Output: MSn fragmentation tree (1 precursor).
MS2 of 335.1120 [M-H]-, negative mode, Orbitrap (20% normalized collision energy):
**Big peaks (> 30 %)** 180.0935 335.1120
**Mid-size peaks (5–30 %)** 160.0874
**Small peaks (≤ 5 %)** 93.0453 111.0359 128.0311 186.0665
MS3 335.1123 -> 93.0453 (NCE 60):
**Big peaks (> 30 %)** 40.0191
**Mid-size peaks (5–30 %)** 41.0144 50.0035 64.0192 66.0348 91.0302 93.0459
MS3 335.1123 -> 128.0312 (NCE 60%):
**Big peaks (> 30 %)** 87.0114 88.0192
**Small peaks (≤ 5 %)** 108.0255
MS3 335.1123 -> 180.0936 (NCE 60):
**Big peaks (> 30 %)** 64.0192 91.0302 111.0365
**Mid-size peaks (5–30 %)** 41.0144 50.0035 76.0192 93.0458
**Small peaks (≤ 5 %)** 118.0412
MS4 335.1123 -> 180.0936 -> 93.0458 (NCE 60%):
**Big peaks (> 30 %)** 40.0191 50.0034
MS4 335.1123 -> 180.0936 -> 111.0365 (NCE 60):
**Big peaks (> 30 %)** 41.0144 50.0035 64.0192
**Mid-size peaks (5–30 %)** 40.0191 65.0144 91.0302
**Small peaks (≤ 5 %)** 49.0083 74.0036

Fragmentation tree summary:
C16H14F3N4O- -(C11H9F3N2O)-> C5H5N2-
C16H14F3N4O- -(C10H10FN3O)-> C6H4F2N-
C16H14F3N4O- -(C7H3F2NO)-> C9H11FN3- -(C4H6FN)-> C5H5N2-
C16H14F3N4O- -(C7H3F2NO)-> C9H11FN3- -(C4H7N)-> C5H4FN2-
Formula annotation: C16H15F3N4O. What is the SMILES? O=C(Nc1cc(F)cc(F)c1)N1CCN(c2ncccc2F)CC1.
